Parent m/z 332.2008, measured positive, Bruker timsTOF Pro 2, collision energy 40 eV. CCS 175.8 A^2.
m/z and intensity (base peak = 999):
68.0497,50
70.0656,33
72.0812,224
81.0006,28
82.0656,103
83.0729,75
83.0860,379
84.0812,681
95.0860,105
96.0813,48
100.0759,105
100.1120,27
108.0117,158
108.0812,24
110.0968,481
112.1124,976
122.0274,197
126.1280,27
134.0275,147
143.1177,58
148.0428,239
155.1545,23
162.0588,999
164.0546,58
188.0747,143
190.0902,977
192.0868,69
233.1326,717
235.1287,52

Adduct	[M+H]+
Fragments	190.0902 C8H16NO2S+; 162.0588 C6H12NO2S+; 112.1124 C7H14N+
Formula	C15H29N3O3S
Groups	amide, secondary amine, sulfonamide, piperidine, pyrrolidine
Name	2-[(3-ethyl-1-methanesulfonylpiperidin-4-yl)amino]-1-(pyrrolidin-1-yl)propan-1-one
Smiles	CCC1CN(S(C)(=O)=O)CCC1NC(C)C(=O)N1CCCC1
